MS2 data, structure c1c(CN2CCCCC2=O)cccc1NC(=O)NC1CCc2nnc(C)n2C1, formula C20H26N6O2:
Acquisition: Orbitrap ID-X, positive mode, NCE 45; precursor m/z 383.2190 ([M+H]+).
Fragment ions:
+++ [over 30%]:
106.0649,136.0868,179.0927
++ [5 to 30%]:
134.0711,153.1133,195.0877,202.0864,205.1335,284.1510
+ [up to 5%]:
69.0445,79.0541,84.0808,112.0755,132.0443,231.1128
